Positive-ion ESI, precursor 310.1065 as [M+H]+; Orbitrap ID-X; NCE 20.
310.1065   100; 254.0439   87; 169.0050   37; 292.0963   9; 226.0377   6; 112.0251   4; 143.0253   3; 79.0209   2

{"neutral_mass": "309.0993", "formula": "C13H16ClN5O2", "groups": "amide; methoxy; benzene ring; aryl chloride", "smiles": "c1(NC(=O)c2ccc(OC)c(Cl)c2)nnn(CCCC)n1"}
